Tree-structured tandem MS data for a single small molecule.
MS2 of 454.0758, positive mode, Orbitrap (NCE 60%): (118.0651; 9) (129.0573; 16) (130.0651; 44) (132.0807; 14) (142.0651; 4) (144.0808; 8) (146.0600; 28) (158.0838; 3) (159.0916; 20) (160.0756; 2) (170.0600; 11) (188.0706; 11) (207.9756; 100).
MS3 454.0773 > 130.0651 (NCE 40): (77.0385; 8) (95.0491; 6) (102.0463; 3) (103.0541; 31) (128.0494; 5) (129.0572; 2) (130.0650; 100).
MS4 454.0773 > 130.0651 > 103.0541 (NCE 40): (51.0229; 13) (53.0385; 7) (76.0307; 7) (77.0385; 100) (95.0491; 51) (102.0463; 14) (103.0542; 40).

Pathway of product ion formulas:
C22H21BrN3O3+ -(C13H13BrN2O3)-> C9H8N+ -(CHN)-> C8H7+
1. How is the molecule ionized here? [M+H]+
2. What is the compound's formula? C22H20BrN3O3
3. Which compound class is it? Organic acids and derivatives / Carboxylic acids and derivatives
4. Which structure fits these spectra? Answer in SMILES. O=C(CCn1ccc2c(Br)cccc21)NC(Cc1c[nH]c2ccccc12)C(=O)O
